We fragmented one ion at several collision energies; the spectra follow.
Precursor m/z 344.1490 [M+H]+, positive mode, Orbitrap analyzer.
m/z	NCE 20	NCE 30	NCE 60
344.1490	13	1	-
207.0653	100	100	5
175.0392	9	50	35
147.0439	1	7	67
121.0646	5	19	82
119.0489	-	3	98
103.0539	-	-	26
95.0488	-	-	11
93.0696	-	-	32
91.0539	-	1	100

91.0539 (C7H7+) becomes the base peak at high energy, while 207.0653 (C11H11O4+) holds that role at low energy.
FRAGMENTS: 207.0653 C11H11O4+; 175.0392 C10H7O3+; 147.0439 C9H7O2+; 121.0646 C8H9O+; 119.0489 C8H7O+; 103.0539 C8H7+; 95.0488 C6H7O+; 93.0696 C7H9+
FORMULA: C19H21NO5
CLASS: Phenylpropanoids and polyketides > Cinnamic acids and derivatives
NAME: N-Trans-Sinapoyltyramine
SMILES: COc1cc(C=CC(=O)NCCc2ccc(O)cc2)cc(OC)c1O
